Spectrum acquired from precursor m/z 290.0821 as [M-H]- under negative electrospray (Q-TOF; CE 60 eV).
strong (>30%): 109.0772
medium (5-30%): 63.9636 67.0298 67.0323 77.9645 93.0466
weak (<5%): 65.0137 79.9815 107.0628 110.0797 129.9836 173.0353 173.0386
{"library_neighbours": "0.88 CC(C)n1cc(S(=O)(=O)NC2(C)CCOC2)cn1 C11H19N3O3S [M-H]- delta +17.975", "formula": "C10H17N3O5S", "fragments": "109.0772 C6H9N2-, 77.9645 NO2S-, 63.9636 O2S-", "smiles": "COCC(NS(=O)(=O)c1cnn(C(C)C)c1)C(=O)O"}
